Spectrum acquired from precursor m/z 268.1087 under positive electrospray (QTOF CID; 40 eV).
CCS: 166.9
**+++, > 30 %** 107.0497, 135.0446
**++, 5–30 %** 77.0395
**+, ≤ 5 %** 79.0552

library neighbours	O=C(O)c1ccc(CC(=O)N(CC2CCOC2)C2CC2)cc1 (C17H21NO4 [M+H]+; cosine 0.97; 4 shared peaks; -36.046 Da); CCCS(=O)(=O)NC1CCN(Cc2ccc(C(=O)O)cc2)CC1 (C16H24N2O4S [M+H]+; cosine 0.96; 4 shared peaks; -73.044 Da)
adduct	[M+H]+
neutral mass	267.1008
formula	C15H13N3O2
fragments	135.0446 C8H7O2+; 107.0497 C7H7O+; 79.0552 C6H7+; 77.0395 C6H5+
diagnostic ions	77.0395 = phenyl
smiles	CN(Cc1ccc(C(=O)O)cc1)c1ccc(C#N)cn1
